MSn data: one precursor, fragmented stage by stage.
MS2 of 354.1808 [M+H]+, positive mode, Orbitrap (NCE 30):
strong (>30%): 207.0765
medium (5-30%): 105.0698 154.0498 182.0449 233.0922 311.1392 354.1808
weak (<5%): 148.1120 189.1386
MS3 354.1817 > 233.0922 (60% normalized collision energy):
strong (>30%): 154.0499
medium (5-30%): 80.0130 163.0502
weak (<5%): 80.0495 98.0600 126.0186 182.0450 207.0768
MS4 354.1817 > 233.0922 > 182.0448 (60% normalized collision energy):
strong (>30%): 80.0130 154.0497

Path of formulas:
C20H24N3O3+ -(C8H11N)-> C12H13N2O3+
Formula: C20H23N3O3
Smiles: O=C(c1ccc2c(n1)OCCO2)N1CCN(CCc2ccccc2)CC1
